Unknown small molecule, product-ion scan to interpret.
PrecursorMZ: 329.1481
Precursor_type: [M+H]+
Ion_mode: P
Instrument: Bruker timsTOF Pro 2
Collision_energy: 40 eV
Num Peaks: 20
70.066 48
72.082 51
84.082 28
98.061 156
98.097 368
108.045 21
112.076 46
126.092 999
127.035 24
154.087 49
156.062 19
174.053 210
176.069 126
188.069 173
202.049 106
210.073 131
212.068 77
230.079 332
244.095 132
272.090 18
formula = C16H19F3N2O2
groups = amide; lactam; benzene ring; trifluoromethyl
smiles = N(C(=O)C1CCC(=O)N(CC)C1)c1ccc(C)c(C(F)(F)F)c1
name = 1-ethyl-N-[4-methyl-3-(trifluoromethyl)phenyl]-6-oxopiperidine-3-carboxamide
